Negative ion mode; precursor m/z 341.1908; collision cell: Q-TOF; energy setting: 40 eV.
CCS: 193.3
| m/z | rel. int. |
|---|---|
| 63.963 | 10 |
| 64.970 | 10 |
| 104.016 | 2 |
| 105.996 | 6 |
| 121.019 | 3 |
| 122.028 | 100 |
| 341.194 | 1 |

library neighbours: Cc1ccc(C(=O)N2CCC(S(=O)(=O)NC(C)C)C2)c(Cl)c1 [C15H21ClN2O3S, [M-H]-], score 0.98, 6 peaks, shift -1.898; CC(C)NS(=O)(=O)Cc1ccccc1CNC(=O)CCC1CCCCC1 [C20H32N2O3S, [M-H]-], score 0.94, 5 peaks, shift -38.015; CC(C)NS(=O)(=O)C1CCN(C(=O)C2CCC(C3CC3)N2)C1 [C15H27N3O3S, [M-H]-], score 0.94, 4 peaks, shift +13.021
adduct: [M-H]-
candidate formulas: C17H30N2O3S (+1.1 ppm), C18H31O4P (+6.1 ppm), C17H27FN2O4 (+7.6 ppm); 35 CHNOPSFCl formulas within 10 ppm
formula: C17H30N2O3S
smiles: CC(C)NS(=O)(=O)C1CCN(C(=O)C2CC2C2CCCCC2)C1
name: 1-(2-cyclohexylcyclopropanecarbonyl)-N-(propan-2-yl)pyrrolidine-3-sulfonamide
